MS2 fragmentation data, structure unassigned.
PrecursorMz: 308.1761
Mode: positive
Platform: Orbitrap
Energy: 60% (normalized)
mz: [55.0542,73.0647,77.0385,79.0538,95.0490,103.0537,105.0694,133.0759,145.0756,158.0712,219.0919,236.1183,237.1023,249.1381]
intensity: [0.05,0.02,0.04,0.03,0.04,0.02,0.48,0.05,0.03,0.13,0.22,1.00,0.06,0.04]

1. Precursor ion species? [M+H]+
2. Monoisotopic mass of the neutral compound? 307.1685
3. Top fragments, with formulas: 236.1183 C15H14N3+; 219.0919 C15H11N2+; 158.0712 C9H8N3+; 77.0385 C6H5+; 55.0542 C4H7+
4. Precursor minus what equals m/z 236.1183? C4H8O
5. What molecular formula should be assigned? C19H21N3O
6. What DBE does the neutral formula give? 11
7. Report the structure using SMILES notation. Cc1ccc2nc(NC(C)(C)CO)nc(-c3ccccc3)c2c1
